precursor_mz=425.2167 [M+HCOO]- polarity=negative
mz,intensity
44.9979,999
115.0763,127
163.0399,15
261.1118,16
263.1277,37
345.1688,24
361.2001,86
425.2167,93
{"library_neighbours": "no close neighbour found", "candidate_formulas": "C22H33FO2S (-0.1 ppm), C18H24N10 (-0.1 ppm), C21H32O6 (-3.7 ppm), C17H28F4N4O (-3.8 ppm), C15H30F2N6OS (+4.0 ppm); 19 CHNOPSFCl formulas within 5 ppm", "formula": "C21H32O6", "fragments": "361.2001 C21H29O5-; 263.1277 C15H19O4-; 115.0763 C6H11O2-; 44.9979 CHO2-", "class": "Organoheterocyclic compounds / Naphthofurans", "smiles": "CCCCCC(=O)OC1C=C2C(=O)OCC2(O)C2(C)CCC(O)C(C)(C)C12", "instrument": "Orbitrap ID-X", "collision_energy": "merged NCE 20/30/60"}
